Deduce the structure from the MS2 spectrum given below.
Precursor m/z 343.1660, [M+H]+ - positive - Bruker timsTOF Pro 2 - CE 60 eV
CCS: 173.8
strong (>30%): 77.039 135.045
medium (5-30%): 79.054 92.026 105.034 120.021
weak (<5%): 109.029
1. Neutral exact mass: 342.1580
2. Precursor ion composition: C19H23N2O4+
3. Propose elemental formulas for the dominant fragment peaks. 135.045 C8H7O2+, 120.021 C7H4O2+, 105.034 C7H5O+, 92.026 C6H4O+, 79.054 C6H7+, 77.039 C6H5+
4. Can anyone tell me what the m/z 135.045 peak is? C8H7O2+
5. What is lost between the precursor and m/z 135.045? C11H16N2O2
6. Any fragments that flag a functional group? 135.045 = methylenedioxybenzyl or methoxybenzoyl, 105.034 = benzoyl, 77.039 = phenyl
7. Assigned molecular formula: C19H22N2O4
8. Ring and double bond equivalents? 10
9. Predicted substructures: amide; methoxy; benzene ring; furan
10. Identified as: 1-(2-methoxybenzoyl)-4-(3-methylfuran-2-carbonyl)-1,4-diazepane
11. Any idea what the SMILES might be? COc1ccccc1C(=O)N1CCCN(C(=O)c2occc2C)CC1
